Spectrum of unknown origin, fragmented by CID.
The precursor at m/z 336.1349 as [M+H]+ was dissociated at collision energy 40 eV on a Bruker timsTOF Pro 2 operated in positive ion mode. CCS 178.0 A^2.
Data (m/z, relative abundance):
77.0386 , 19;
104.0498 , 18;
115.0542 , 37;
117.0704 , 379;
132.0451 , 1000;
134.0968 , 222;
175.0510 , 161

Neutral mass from [M+H]+: 336.1349 - 1.0073 = 335.1276 Da.
59 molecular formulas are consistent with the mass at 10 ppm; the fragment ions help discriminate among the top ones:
C12H17N9OS -0.2 ppm, 100%
C16H18FN3O4 -1.5 ppm, 100%
C19H17N3O3 +1.9 ppm, 100%
Result: C19H17N3O3 (+1.9 ppm, RDBE 13). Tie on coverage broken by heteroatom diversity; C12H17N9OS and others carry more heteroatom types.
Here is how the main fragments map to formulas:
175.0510 C9H7N2O2+, loss of C10H11NO
134.0968 C9H12N+, loss of C10H6N2O3
132.0451 C8H6NO+, loss of C11H12N2O2
117.0704 C9H9+, loss of C10H9N3O3
115.0542 C9H7+, loss of C10H11N3O3
The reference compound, CC1c2ccccc2CN1C(=O)Cn1c(=O)[nH]c(=O)c2ccccc21, has the formula C19H17N3O3.
